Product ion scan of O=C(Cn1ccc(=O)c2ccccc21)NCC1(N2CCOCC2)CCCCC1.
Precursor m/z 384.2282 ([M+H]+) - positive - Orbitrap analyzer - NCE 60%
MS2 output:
146.060[100]
158.060[46]
95.085[28]
203.082[27]
297.160[13]
67.054[13]
88.076[12]
186.055[11]
93.070[10]
159.068[7]
130.065[4]
55.054[4]
91.054[4]
124.112[3]
70.065[3]
79.054[2]
